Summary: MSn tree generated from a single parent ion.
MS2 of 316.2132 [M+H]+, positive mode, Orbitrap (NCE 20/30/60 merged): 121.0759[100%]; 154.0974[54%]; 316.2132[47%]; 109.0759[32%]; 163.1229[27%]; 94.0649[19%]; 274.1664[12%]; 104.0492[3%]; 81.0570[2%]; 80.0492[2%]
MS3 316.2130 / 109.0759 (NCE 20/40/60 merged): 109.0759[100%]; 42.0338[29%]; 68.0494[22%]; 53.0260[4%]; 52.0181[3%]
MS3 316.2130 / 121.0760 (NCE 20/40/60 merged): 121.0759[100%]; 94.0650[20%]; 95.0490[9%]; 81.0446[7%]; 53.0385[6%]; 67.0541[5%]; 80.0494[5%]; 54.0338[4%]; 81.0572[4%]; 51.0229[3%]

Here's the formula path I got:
C17H26N5O+, minus C11H17N3O gives C6H9N2+
C17H26N5O+, minus C10H17N3O gives C7H9N2+
Identify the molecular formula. C17H25N5O. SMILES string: Cc1n[nH]c(C)c1CC(=O)NC1CCCc2cnn(C(C)C)c21.
